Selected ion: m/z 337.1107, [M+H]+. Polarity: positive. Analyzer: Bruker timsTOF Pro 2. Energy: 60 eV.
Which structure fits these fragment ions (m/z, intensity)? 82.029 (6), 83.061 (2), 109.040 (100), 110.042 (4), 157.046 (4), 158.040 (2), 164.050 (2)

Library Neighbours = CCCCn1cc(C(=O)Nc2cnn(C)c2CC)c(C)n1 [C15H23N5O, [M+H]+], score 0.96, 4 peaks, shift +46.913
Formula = C18H13FN4O2
Fragments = 157.046 C11H6F+, 109.040 C5H5N2O+
Groups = amide, nitrile, benzene ring, pyrazole, aryl fluoride
Smiles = Cn1cc(C(=O)Nc2ccc(Oc3ccccc3C#N)c(F)c2)cn1
